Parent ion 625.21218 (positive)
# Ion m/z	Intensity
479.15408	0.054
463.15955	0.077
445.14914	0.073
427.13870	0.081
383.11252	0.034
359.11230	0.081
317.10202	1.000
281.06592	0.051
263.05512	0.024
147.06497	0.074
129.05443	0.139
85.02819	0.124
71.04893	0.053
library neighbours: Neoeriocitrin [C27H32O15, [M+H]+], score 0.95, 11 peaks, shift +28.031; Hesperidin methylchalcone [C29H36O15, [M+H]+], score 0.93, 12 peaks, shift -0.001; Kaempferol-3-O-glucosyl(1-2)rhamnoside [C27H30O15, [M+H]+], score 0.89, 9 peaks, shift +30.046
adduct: [M+H]+
formula: C29H36O15
precursor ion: C29H37O15+
fragments: 427.13870 C23H23O8+; 359.11230 C19H19O7+; 317.10202 C17H17O6+; 129.05443 C6H9O3+; 85.02819 C4H5O2+
rdbe: 12
class: Phenylpropanoids and polyketides / Flavonoids
smiles: COc1ccc(C2CC(=O)c3c(O)cc(OC4OC(COC5OC(C)C(O)C(O)C5O)C(O)C(O)C4O)cc3O2)cc1OC
name: Methyl hesperidin
instrument: Orbitrap ID-X
collision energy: 15% (normalized)
